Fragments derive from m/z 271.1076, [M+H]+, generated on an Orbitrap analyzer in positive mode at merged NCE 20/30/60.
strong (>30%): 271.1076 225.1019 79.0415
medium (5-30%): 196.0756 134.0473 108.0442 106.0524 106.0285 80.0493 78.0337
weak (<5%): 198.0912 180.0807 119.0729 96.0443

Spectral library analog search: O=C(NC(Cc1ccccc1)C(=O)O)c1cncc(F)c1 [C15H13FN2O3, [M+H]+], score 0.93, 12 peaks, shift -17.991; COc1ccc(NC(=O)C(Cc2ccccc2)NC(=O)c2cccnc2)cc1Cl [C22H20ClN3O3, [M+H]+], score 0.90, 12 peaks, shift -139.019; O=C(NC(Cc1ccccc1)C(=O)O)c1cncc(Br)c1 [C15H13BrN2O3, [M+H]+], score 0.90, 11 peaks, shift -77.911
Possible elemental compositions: C15H14N2O3 (-0.4 ppm), C12H18ClF3O (+1.8 ppm), C10H17F3N2OS (-3.9 ppm); 15 CHNOPSFCl formulas within 5 ppm
Which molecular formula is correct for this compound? C15H14N2O3
Neutral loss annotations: CH2O2 (formic acid (or H2O + CO)) to 225.1019
Count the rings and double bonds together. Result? 10
Present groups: carboxylic acid, amide, benzene ring, pyridine
SMILES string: O=C(NC(Cc1ccccc1)C(=O)O)c1cccnc1
